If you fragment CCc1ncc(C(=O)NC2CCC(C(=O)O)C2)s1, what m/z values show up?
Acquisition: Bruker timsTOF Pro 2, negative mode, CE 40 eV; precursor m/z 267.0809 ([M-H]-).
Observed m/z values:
82.029=23% = C4H4NO-|108.053=6%|110.061=36% = C6H8NO-|111.046=40% = C6H7O2-|112.023=97% = C5H6NS-|112.027=15%|154.051=100% = C7H8NO3-
CCS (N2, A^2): 166.2
